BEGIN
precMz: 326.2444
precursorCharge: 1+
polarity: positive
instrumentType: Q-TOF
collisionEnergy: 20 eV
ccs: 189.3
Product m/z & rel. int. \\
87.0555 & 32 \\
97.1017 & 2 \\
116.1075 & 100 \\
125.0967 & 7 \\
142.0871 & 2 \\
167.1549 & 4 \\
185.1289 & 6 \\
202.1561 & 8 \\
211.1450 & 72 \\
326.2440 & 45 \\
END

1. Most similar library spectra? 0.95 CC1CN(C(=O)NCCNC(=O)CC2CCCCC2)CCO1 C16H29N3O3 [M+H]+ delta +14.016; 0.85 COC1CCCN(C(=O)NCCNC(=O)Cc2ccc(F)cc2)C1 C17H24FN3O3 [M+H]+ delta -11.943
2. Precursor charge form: [M+H]+
3. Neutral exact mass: 325.2365
4. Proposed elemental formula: C17H31N3O3
5. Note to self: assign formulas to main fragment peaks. 211.1450 C11H19N2O2+, 116.1075 C6H14NO+, 87.0555 C3H7N2O+
6. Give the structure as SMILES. C1COC(C)(C)CN1C(=O)NCCNC(=O)CC1CCCCC1
